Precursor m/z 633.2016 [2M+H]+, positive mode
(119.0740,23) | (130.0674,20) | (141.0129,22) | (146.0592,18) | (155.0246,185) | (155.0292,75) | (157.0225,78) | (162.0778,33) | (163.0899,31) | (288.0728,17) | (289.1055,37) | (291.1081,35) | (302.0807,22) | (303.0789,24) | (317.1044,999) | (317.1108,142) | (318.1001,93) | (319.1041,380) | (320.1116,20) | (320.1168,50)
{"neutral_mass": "316.0979", "formula": "C17H17ClN2O2", "fragments": "317.1044 C17H18ClN2O2+", "smiles": "COc1cc(CNc2ccc3c(c2)CCNC3=O)ccc1Cl", "instrument": "Bruker timsTOF Pro 2", "collision_energy": "60 eV", "ccs": "244.0"}
